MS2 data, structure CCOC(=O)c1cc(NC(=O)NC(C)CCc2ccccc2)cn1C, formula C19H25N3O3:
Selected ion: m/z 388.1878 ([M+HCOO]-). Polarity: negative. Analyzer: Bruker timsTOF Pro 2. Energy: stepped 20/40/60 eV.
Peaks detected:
INTENSE [over 30%]:
152.057 / 152.064 / 167.082 / 342.182
MODERATE [5 to 30%]:
79.030 / 94.053 / 94.055 / 123.018
FAINT [up to 5%]:
138.043
Ion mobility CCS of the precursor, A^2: 207.7
